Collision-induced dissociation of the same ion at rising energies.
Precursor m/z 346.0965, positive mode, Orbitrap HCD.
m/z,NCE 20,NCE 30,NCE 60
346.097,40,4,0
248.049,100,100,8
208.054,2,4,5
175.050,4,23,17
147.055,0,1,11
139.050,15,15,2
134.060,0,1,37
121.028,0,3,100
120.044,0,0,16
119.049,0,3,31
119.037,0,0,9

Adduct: [M+H]+
Fragments: 248.049 C11H10N3O2S+, 139.050 C6H7N2O2+
Formula: C15H15N5O3S
Smiles: Cc1cc(NC(=O)CSc2nnc(-c3ccc(O)cc3)n2C)no1
